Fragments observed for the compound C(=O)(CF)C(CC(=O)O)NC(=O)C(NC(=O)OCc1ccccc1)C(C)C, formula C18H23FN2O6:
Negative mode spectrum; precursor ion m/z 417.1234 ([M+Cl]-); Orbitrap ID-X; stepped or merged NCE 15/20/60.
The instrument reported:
Strong (30-100%):
141.067 [C6H9N2O2-] 209.093 [C10H13N2O3-] 273.088 [C14H13N2O4-] 381.146 [C18H22FN2O6-]
Medium (5-30%):
41.998 [CNO-] 96.045 [C5H6NO-] 167.082 [C8H11N2O2-] 253.082 [C11H13N2O5-]
Weak (0-5%):
112.040 [C5H6NO2-] 123.032 166.038 317.150 [C17H21N2O4-]
